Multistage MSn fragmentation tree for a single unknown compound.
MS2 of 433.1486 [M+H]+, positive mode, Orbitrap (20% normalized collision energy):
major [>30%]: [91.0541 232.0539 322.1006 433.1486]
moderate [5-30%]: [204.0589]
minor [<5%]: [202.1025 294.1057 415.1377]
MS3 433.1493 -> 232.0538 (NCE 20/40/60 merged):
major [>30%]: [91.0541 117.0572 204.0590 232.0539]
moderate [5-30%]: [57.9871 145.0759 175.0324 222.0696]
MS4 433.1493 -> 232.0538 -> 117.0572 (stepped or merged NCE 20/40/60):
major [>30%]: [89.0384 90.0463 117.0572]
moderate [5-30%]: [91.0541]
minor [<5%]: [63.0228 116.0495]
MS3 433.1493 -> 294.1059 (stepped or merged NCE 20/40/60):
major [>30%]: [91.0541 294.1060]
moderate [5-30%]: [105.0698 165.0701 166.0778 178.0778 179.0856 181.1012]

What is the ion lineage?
C24H22FN4OS+ -(C13H12FN)-> C11H10N3OS+ -(C3H3N2OS)-> C8H7N+
C24H22FN4OS+ -(C7H6FNO)-> C17H16N3S+
Q: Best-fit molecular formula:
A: C24H21FN4OS
Q: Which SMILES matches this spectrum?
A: c1ccc(Cc2nnc(SCC(=O)Nc3ccc(F)cc3)n2Cc2ccccc2)cc1
